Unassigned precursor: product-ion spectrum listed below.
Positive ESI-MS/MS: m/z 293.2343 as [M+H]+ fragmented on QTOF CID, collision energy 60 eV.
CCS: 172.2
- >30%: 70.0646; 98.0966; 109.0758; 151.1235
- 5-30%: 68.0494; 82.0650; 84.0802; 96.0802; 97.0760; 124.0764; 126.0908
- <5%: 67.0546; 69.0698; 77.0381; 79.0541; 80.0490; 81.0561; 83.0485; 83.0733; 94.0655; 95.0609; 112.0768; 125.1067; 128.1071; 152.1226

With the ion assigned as [M+H]+, the free molecule has mass 293.2343 - 1.0073 = 292.2270.
7 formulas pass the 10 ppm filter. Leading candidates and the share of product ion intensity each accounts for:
C13H29FN4O2 -1.5 ppm, 55%
C16H28N4O +2.4 ppm, 100%
C14H33N2O2P -3.2 ppm, 53%
C9H25FN10 +7.7 ppm, 70%
C13H32N4OS -9.1 ppm, 52%
Annotation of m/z 124.0764 as C7H10NO+ requires C16H28N4O; C9H25FN10 cannot supply it.
Fragment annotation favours C16H28N4O, with a +2.4 ppm error and RDBE of 5.
The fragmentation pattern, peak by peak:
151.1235 C9H15N2+, loss of C7H14N2O
109.0758 C6H9N2+, loss of C10H20N2O
98.0966 C6H12N+, loss of C10H17N3O
96.0802 C6H10N+, loss of C10H19N3O
70.0646 C4H8N+, loss of C12H21N3O
Possible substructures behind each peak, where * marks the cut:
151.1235 *CC(C)Cn1nc(C)cc1C
109.0758 *Cn1nc(C)cc1C
98.0966 *C1CCCN(C)C1
96.0802 *C1CCCN(C)C1
The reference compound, Cc1cc(C)n(CC(C)CNC(=O)C2CCCN(C)C2)n1, has the formula C16H28N4O.
